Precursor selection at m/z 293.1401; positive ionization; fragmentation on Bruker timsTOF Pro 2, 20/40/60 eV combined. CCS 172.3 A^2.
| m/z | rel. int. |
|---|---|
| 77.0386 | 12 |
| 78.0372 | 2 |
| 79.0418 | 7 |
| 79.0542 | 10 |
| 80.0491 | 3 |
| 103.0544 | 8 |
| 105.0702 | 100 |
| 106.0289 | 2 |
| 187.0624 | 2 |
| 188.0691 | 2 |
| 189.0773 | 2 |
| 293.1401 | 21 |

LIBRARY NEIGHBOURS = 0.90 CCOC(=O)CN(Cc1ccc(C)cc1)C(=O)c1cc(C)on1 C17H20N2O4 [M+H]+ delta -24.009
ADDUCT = [M+H]+
NEUTRAL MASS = 292.1324
FORMULA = C17H16N4O
FRAGMENTS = 105.0702 C8H9+, 103.0544 C8H7+, 79.0542 C6H7+, 79.0418 C5H5N+, 77.0386 C6H5+
NAME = N-{1-[(4-methylphenyl)methyl]-1H-pyrazol-5-yl}pyridine-3-carboxamide
SMILES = Cc1ccc(Cn2nccc2NC(=O)c2cccnc2)cc1
